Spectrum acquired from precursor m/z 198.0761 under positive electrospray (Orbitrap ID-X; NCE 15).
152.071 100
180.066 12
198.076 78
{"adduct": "[M+H]+", "formula": "C9H11NO4", "fragments": "180.066 C9H10NO3+; 152.071 C8H10NO2+", "smiles": "c1cccn(CC(C)(O)C(=O)O)c1=O"}
